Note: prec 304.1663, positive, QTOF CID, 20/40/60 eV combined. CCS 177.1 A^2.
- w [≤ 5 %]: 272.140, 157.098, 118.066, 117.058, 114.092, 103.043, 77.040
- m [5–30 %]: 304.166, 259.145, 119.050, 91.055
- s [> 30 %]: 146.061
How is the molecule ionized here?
[M+H]+
Which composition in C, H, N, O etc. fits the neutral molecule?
C16H21N3O3
Structure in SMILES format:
COCC1(C(N)=O)CCCN1Cc1ccc(OC)c(C#N)c1
